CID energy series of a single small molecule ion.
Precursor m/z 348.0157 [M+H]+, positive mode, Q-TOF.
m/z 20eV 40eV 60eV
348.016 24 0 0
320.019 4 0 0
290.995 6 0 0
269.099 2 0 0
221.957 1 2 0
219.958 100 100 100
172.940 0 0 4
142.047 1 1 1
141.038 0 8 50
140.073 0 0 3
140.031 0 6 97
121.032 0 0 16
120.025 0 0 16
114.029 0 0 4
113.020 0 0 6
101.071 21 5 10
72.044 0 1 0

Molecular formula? C12H12BrF2N3O2
Output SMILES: O=C1CN(C(=O)CNc2c(F)cc(F)cc2Br)CCN1
